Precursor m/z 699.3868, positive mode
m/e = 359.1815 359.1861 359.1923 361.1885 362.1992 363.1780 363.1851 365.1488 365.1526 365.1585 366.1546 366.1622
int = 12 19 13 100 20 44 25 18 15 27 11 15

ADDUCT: [2M+Na]+
NEUTRAL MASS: 338.1994
FORMULA: C21H26N2O2
FRAGMENTS: 361.1885 C21H26N2NaO2+
INSTRUMENT: Bruker timsTOF Pro 2
COLLISION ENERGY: 40 eV
CCS: 259.3
